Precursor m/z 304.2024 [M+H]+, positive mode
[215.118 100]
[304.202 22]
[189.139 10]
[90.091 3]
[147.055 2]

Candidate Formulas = C10H25N9S (-0.8 ppm), C17H25N3O2 (+1.5 ppm), C14H26FN3O3 (-2.3 ppm), C15H30NO3P (-4.0 ppm); 6 CHNOPSFCl formulas within 5 ppm
Formula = C17H25N3O2
Fragments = 215.118 C13H15N2O+, 189.139 C12H17N2+, 90.091 C4H12NO+
Groups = alcohol; aniline nitrogen; urea; benzene ring; piperidine; pyrrolidine
Smiles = CC(O)CCNC(=O)Nc1ccccc1N1CC2CCC1C2
Instrument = Orbitrap ID-X
Collision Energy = NCE 20
